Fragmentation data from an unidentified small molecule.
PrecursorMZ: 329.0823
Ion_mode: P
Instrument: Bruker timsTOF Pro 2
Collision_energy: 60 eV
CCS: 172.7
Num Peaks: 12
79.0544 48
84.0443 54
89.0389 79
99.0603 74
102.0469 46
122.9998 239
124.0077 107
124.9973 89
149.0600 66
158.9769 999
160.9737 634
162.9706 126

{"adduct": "[M+H]+", "formula": "C15H18Cl2N2O2", "smiles": "CC(C)(CNC(=O)C1CNC(=O)C1)c1c(Cl)cccc1Cl"}
